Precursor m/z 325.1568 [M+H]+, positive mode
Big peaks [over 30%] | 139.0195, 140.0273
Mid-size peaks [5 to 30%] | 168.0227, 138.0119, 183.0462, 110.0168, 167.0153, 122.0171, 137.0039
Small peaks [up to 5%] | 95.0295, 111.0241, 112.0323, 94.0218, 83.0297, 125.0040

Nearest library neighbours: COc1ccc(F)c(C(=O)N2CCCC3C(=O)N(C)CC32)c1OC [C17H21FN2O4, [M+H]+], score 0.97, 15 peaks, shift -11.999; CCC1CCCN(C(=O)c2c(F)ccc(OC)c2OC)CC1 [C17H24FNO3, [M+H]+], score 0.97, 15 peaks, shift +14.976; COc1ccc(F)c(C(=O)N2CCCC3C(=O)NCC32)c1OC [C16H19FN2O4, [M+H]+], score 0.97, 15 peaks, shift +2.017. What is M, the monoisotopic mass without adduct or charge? 324.1485. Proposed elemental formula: C16H21FN2O4. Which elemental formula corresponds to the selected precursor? C16H22FN2O4+. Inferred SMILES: COc1ccc(F)c(C(=O)N2CC3OCCN(C)C3C2)c1OC. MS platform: Bruker timsTOF Pro 2. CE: 60 eV. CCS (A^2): 175.9.
